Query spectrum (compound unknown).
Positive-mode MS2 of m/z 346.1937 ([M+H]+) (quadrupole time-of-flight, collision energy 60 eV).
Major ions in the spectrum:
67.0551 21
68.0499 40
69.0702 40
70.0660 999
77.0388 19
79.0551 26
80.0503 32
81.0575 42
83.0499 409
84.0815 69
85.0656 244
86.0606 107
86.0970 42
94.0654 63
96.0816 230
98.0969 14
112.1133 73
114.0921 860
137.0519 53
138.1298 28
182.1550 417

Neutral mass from [M+H]+: 346.1937 - 1.0073 = 345.1864 Da.
formula_candidates=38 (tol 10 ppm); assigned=C19H24FN3O2; error=+3.4 ppm; rdbe=9
Major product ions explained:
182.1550 C11H20NO+, loss of C8H5FN2O
114.0921 C6H12NO+, loss of C13H13FN2O
112.1133 C7H14N+, loss of C12H11FN2O2
96.0816 C6H10N+, loss of C13H15FN2O2
94.0654 C6H8N+, loss of C13H17FN2O2
85.0656 C5H9O+, loss of C14H16FN3O
84.0815 C5H10N+, loss of C14H15FN2O2
83.0499 C5H7O+, loss of C14H18FN3O
70.0660 C4H8N+, loss of C15H17FN2O2
Rough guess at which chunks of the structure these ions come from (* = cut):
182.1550 *CN(CC1CCCO1)C1CCCC1
114.0921 *CN(*)CC1CCCO1
112.1133 *CN(C*)C1CCCC1
85.0656 *CC1CCCO1
Assigned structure Fc1ccccc1-c1noc(CN(CC2CCCO2)C2CCCC2)n1; molecular formula C19H24FN3O2.
